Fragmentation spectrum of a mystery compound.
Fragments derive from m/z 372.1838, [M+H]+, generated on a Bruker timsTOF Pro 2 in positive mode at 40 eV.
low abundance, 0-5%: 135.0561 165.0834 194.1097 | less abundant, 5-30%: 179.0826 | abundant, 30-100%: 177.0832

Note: [M+H]+ assumed; M = 372.1838 - 1.0073 = 371.1765 Da.
Got 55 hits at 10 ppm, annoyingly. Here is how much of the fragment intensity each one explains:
C20H26N3O2P +0.7 ppm, 100%
C16H23F2N5O3 -1.0 ppm, 100%
C19H22FN5O2 +2.1 ppm, 100%
C13H24F3N5O4 -4.1 ppm, 100%
C14H23ClFN9 +4.4 ppm, 100%
The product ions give C19H22FN5O2 and C20H26N3O2P the same support; formula: C19H22FN5O2 (+2.1 ppm, RDBE 11).
Fragments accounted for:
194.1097 C10H13FN3+, loss of C9H10N2O2
179.0826 C9H11N2O2+, loss of C10H12FN3
177.0832 C10H10FN2+, loss of C9H13N3O2
165.0834 C9H10FN2+, loss of C10H13N3O2
For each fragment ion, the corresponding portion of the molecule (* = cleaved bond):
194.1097 *NCCc1nc2ccc(F)cc2n1C
179.0826 *C(=O)c1n[nH]c2c1CC(C)OC2C
177.0832 *CCc1nc2ccc(F)cc2n1C
165.0834 *Cc1nc2ccc(F)cc2n1C
Result: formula C19H22FN5O2, SMILES CC1Cc2c(C(=O)NCCc3nc4ccc(F)cc4n3C)n[nH]c2C(C)O1
